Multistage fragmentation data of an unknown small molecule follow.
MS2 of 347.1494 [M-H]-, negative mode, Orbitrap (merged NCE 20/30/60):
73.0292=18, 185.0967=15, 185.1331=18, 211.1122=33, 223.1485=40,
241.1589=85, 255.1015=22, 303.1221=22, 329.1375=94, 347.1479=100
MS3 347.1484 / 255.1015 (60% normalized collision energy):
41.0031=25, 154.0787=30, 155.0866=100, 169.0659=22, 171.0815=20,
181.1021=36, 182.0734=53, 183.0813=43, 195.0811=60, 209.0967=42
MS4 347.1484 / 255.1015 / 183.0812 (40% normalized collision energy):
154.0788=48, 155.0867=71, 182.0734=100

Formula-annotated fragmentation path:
C19H23O6-, minus C3H8O3 gives C16H15O3-, minus C3H4O2 gives C13H11O-
1. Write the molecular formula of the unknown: C19H24O6
2. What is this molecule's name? Gibberellin A54
3. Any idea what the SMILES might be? C123OC(=O)C(C)(C(O)CC1O)C2C(C(=O)O)C12CC(=C)C(CCC13)C2
4. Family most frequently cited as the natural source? Nectriaceae
